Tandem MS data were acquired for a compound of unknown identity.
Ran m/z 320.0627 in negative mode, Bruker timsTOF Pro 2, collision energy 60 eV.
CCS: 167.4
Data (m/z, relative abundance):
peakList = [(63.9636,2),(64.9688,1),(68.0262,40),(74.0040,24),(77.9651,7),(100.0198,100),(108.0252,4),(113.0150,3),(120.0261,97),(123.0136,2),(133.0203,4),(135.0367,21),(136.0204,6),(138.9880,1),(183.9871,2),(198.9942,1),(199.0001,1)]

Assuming [M-H]-, what neutral mass results? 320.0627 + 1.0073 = 321.0700 Da.
Formula: C13H12FN5O2S, +1.3 ppm, RDBE 10 (one of 69 candidates at 10 ppm).
Breaking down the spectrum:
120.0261 C7H3FN-, loss of C6H8N4O2S
100.0198 C7H2N-, loss of C6H9FN4O2S
77.9651 NO2S-, loss of C13H11FN4
68.0262 C2H2N3-, loss of C11H9FN2O2S
Everything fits N#Cc1cc(F)ccc1S(=O)(=O)NC1CCCn2ncnc21, a C13H12FN5O2S molecule.
